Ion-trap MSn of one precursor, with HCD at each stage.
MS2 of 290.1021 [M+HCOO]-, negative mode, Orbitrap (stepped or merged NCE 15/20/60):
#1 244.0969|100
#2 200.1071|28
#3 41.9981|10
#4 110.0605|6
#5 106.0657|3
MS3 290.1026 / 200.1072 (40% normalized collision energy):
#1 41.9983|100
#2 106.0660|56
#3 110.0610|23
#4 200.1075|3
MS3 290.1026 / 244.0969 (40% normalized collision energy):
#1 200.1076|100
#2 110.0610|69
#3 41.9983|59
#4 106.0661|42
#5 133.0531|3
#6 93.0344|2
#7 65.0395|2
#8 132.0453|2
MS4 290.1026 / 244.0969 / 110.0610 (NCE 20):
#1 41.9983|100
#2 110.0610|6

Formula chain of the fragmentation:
C15H16NO5-, minus C2H2O4 gives C13H14NO-
C15H16NO5-, minus CH2O2 gives C14H14NO3-, minus C8H6O2 gives C6H8NO-
Formula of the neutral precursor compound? C14H15NO3
Elucidated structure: Cc1ccc(NC(=O)C2CC=CC2)cc1C(=O)O
